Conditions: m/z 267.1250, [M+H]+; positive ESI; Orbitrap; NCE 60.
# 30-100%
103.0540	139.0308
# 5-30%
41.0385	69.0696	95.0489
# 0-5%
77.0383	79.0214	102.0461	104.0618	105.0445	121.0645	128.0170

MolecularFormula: C14H19ClN2O. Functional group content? urea; benzene ring; aryl chloride. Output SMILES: c1(Cl)cccc(CCNC(=O)NCC2CCC2)c1.
